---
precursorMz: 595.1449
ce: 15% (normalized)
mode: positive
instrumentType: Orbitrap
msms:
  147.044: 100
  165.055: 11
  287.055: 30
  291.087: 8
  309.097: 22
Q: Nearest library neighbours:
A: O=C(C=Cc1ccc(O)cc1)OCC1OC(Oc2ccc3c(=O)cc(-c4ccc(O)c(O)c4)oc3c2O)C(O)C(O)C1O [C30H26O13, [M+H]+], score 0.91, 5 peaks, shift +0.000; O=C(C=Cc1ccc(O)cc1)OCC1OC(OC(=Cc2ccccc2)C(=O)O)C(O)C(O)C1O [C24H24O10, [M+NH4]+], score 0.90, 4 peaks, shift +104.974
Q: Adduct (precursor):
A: [M+H]+
Q: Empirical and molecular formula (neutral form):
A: C30H26O13
Q: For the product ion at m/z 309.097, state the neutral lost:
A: C15H10O6
Q: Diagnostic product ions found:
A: 147.044 = coumaroyl acylium
Q: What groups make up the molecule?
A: ester; phenol; alcohol; glycoside; benzene ring
Q: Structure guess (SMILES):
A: O=C(C=Cc1ccc(O)cc1)OCC1OC(Oc2c(-c3ccc(O)cc3)oc3cc(O)cc(O)c3c2=O)C(O)C(O)C1O
Q: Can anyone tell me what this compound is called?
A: Tiliroside
Q: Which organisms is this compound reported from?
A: Quercus ilex, Phlomoides spectabilis, Pteridium aquilinum and 43 more
